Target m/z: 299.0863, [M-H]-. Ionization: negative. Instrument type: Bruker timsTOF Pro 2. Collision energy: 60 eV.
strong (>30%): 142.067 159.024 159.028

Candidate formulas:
C16H16N2O2S (+1.1 ppm), C10H18F2N2O4S (-6.5 ppm), C16H13FN2O3 (+8.5 ppm); 48 CHNOPSFCl formulas within 10 ppm
From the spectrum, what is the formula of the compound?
C16H16N2O2S
Looking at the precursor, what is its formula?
C16H15N2O2S-
Any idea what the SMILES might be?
C=CCNC(=O)NC(=O)CSc1ccc2ccccc2c1
